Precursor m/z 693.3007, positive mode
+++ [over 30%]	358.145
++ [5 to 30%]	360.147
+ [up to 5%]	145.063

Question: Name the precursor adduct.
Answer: [2M+Na]+
Question: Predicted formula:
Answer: C18H25NO3S
Question: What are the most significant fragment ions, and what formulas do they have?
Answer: 358.145 C18H25NNaO3S+
Question: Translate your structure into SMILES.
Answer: CC(C)c1ccc(C2CC2C(=O)NCC2CCS(=O)(=O)C2)cc1
Question: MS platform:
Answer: Bruker timsTOF Pro 2
Question: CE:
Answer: 60 eV
Question: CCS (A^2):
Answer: 273.1
